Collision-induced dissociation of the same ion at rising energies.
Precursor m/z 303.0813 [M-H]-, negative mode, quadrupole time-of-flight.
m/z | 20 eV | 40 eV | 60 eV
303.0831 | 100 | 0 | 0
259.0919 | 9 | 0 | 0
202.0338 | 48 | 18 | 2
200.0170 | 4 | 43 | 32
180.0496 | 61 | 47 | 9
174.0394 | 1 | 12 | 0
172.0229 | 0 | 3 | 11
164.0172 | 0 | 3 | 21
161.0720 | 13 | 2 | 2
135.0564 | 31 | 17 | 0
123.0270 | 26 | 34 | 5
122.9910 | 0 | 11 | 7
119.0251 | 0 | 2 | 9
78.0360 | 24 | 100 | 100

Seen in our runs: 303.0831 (C15H15N2O3S-) tops the low-energy scan, 78.0360 (C5H4N-) tops the high-energy scan.
fragments	180.0496 C9H10NOS-; 164.0172 C8H6NOS-; 161.0720 C9H9N2O-; 135.0564 C7H7N2O-; 123.0270 C7H7S-; 78.0360 C5H4N-
formula	C15H16N2O3S
smiles	CC(Cc1ccsc1)N(C)C(=O)c1ccc(C(=O)O)nc1
